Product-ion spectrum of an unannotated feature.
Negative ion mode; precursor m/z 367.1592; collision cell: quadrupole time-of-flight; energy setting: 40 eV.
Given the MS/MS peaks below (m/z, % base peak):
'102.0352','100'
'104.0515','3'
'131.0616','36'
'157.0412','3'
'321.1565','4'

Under [M+HCOO]-, neutral M equals 367.1592 - 44.9982 = 322.1610 Da.
Tolerance 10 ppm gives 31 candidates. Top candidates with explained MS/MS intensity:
C18H24ClFN2 -0.6 ppm, 100%
C11H18N10O2 -1.3 ppm, 100%
C16H20F2N4O +1.5 ppm, 100%
C16H23FN4S -5.4 ppm, 100%
C15H22N4O4 -9.6 ppm, 100%
C16H20F2N4O and C11H18N10O2 explain the fragments about equally well. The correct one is C16H20F2N4O (+1.5 ppm, RDBE 8).
The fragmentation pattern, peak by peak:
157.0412 C9H5N2O-, loss of C8H16F2N2O2
131.0616 C8H7N2-, loss of C9H14F2N2O3
102.0352 C7H4N-, loss of C10H17F2N3O3
Identified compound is 1-[(3-cyanophenyl)methyl]-3-[1-(2,2-difluoroethyl)piperidin-4-yl]urea; C16H20F2N4O; N#Cc1cccc(CNC(=O)NC2CCN(CC(F)F)CC2)c1
